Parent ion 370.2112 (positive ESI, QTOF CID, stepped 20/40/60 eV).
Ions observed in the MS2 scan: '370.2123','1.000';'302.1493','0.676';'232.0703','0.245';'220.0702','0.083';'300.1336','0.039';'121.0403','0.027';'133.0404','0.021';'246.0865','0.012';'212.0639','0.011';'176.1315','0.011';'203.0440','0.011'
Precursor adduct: [M+H]+. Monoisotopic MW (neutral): 369.2028. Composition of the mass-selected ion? C19H27F3N3O+. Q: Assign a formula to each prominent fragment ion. 302.1493 C14H19F3N3O+, 300.1336 C14H17F3N3O+, 232.0703 C9H9F3N3O+. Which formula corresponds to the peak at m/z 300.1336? C14H17F3N3O+. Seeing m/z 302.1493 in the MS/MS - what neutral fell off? C5H8. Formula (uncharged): C19H26F3N3O. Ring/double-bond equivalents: 7. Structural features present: amide; aniline nitrogen; pyridine; trifluoromethyl. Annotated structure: CC(C1CC1)N(CC(F)(F)F)C(=O)c1ccc(N2CCCCCC2)nc1. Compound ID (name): 6-(azepan-1-yl)-N-(1-cyclopropylethyl)-N-(2,2,2-trifluoroethyl)pyridine-3-carboxamide.
